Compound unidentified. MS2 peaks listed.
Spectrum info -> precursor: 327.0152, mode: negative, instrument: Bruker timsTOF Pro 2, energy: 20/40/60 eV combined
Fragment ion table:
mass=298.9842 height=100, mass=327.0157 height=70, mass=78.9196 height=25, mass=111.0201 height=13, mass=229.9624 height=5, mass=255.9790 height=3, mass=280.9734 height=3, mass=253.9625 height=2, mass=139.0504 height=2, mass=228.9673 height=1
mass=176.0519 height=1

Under [M-H]-, neutral M equals 327.0152 + 1.0073 = 328.0225 Da.
The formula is C13H14BrFN2O2 (+0.6 ppm, RDBE 7).
Reading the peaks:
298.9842 C11H9BrFN2O2-, loss of ethylene (C2H4)
280.9734 C11H7BrFN2O-, loss of C2H6O
255.9790 C10H8BrFNO-, loss of C3H5NO
229.9624 C8H6BrFNO-, loss of C5H7NO
111.0201 C4H3N2O2-, loss of C9H10BrF
78.9196 Br-, loss of C13H13FN2O2; bromide
Substructure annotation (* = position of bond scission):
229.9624 *NC(=O)c1cc(F)cc(Br)c1C
Final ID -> Cc1c(Br)cc(F)cc1C(=O)NC1(C(N)=O)CCC1 | C13H14BrFN2O2
